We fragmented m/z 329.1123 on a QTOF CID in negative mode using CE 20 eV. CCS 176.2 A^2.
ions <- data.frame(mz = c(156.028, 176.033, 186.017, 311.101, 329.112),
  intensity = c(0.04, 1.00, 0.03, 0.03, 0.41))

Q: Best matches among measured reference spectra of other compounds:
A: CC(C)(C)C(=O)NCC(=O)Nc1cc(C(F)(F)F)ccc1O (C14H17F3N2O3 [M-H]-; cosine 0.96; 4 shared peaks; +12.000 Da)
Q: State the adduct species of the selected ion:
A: [M-H]-
Q: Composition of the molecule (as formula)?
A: C15H17F3N2O3
Q: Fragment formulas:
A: 176.033 C7H5F3NO-
Q: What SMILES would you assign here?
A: CC(NC(=O)C1CCC1)C(=O)Nc1cc(C(F)(F)F)ccc1O
